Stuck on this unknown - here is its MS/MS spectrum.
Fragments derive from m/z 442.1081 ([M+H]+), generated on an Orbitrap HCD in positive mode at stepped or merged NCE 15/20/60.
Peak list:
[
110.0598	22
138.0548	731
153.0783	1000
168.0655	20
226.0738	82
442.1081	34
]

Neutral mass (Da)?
441.0995
Elemental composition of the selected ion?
C21H20N3O6S+
Fragment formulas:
153.0783 C8H11NO2+, 138.0548 C7H8NO2+
The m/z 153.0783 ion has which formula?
C8H11NO2+
Which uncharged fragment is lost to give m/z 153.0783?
C13H9N2O4S
Q: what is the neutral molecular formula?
C21H19N3O6S
Ring/double-bond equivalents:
14
Key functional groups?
lactam, methoxy, aniline nitrogen, sulfonamide, benzene ring, pyridine
Candidate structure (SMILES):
COc1ccc(OC)c(NS(=O)(=O)c2ccc3c(c2)C(=O)N(C)c2ncccc2O3)c1
Name:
N-(2,5-dimethoxyphenyl)-11-methyl-10-oxo-10,11-dihydropyrido[3,2-b][1,4]benzoxazepine-8-sulfonamide
